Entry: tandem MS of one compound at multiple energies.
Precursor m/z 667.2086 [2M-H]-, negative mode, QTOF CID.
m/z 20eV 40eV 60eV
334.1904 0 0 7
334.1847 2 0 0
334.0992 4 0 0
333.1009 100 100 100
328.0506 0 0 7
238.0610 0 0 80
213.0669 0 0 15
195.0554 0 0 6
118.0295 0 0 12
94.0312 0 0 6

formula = C18H14N4O3
smiles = O=C(Nc1cccnc1)c1ccc(NC(=O)c2cc[nH]c(=O)c2)cc1
